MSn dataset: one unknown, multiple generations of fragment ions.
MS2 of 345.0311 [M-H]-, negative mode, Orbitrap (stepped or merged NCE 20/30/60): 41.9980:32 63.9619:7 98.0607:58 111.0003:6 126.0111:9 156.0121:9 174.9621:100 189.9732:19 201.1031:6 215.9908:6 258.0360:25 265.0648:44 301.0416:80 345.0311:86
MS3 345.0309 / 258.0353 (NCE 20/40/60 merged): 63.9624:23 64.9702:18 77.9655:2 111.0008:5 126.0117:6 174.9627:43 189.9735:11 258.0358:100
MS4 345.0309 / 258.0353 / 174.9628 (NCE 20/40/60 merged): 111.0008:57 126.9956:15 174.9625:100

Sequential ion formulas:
C13H14ClN2O5S-, minus C2HNO3 gives C11H13ClNO2S-, minus C5H9N gives C6H4ClO2S-
FORMULA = C13H15ClN2O5S
SMILES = NC(=O)C1CCCN(S(=O)(=O)c2ccc(C(=O)O)cc2Cl)C1
